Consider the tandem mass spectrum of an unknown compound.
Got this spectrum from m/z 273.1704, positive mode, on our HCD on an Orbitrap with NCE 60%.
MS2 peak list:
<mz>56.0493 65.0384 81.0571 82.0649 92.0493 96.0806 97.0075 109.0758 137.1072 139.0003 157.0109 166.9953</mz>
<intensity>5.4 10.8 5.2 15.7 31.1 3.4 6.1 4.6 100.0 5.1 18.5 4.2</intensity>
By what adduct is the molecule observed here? [M+H]+. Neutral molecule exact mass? 272.1637. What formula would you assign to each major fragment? 137.1072 C8H13N2+, 109.0758 C6H9N2+, 92.0493 C6H6N+, 56.0493 C3H6N+. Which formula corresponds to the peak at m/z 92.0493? C6H6N+. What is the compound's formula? C15H20N4O. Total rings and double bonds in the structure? 8. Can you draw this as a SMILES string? Cc1nn(C)c(C)c1C(C)C(=O)NCc1cccnc1.
